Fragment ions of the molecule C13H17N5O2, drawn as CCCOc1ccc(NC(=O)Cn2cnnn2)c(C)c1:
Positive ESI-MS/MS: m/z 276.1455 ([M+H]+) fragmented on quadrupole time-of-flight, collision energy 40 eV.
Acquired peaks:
HIGH (> 30 %):
122.060 / 132.044 / 136.076 / 149.049 / 149.072
MID (5–30 %):
77.039 / 91.055 / 104.051 / 107.049 / 116.049 / 120.045 / 121.051 / 121.068 / 121.077 / 123.069 / 148.065
